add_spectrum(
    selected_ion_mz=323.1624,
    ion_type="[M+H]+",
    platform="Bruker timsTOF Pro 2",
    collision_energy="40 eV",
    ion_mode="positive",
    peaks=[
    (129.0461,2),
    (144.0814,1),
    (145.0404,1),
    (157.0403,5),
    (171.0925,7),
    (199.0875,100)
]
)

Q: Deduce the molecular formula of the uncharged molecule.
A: C17H18N6O
Q: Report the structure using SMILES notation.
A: C1CCN(c2ccc(C(=O)Nc3n[nH]c(C4CC4)n3)cc2C#N)C1
Q: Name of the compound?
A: 3-cyano-N-(5-cyclopropyl-1H-1,2,4-triazol-3-yl)-4-(pyrrolidin-1-yl)benzamide
